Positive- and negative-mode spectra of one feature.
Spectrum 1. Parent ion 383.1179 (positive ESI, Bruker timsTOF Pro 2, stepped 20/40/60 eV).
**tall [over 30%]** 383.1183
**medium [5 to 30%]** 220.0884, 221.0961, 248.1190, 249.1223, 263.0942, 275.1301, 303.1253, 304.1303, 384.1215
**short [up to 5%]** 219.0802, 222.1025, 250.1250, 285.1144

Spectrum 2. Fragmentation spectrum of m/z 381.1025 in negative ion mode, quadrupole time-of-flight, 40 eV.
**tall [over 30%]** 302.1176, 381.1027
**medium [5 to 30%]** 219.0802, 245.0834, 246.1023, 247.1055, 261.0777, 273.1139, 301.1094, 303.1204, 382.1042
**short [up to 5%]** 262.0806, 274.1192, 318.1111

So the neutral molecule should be 382.1106 from 383.1179 as [M+H]+, 382.1098 from 381.1025 as [M-H]-.
Question: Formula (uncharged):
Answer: C19H18N4O3S
Question: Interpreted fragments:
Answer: from the [M-H]- precursor, 302.1176 C18H14N4O-; 301.1094 C18H13N4O-; 273.1139 C17H13N4-; 261.0777 C15H9N4O-; 246.1023 C16H12N3-
Question: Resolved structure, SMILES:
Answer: CS(=O)(=O)c1ccc2ncnc(Nc3cccc(N4CCCC4=O)c3)c2c1
